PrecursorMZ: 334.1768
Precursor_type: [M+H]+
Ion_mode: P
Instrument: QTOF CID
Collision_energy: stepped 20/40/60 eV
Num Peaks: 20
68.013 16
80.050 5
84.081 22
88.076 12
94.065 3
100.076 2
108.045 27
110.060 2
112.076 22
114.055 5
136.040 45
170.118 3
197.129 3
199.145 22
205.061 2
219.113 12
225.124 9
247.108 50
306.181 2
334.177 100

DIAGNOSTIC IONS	84.081 = tetrahydropyridinium (piperidine type)
FORMULA	C17H23N3O4
GROUPS	amide; piperidine; morpholine
SMILES	C1C(C(=O)N2CCOCC2)CCCN1C(=O)c1conc1C1CC1
NAME	4-[1-(3-cyclopropyl-1,2-oxazole-4-carbonyl)piperidine-3-carbonyl]morpholine
